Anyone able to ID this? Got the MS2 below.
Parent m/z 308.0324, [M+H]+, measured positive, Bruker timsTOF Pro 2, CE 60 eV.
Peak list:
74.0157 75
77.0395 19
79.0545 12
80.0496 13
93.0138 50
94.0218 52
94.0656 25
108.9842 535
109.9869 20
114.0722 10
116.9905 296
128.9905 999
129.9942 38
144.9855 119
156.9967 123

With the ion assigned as [M+H]+, the free molecule has mass 308.0324 - 1.0073 = 307.0251.
Of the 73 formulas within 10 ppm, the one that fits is C12H12ClF2NO2S (+1.9 ppm, RDBE 6).
MS2 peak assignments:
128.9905 C6H3ClF+, loss of C6H10FNO2S
108.9842 C6H2Cl+, loss of C6H11F2NO2S
94.0218 C6H3F+, loss of C6H10ClFNO2S
93.0138 C6H2F+, loss of C6H11ClFNO2S
Answer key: (1R,5S,6R)-3-(2-chloro-4-fluorobenzenesulfonyl)-6-(fluoromethyl)-3-azabicyclo[3.1.0]hexane (C12H12ClF2NO2S); SMILES O=S(=O)(c1ccc(F)cc1Cl)N1CC2C(CF)C2C1
